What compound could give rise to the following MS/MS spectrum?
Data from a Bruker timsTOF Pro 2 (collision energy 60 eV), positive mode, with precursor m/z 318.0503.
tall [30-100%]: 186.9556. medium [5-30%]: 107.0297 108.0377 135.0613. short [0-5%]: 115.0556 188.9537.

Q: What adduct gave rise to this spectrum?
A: [M+H]+
Q: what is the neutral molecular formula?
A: C13H17BrFNO2
Q: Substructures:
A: amide; methoxy; benzene ring; aryl fluoride; aryl bromide
Q: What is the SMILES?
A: COCCC(=O)NCCCc1ccc(Br)cc1F
